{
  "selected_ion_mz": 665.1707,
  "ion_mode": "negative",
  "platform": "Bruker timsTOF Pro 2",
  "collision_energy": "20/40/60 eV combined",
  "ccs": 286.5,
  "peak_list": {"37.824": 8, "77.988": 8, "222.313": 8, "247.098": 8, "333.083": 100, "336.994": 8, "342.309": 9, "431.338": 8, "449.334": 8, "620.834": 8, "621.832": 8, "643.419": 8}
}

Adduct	[2M-H]-
Formula	C14H15N5O3S
Smiles	c1cc(C(=O)NC2(C)CCC2)cc2c1-n1ncnc1NS2(=O)=O
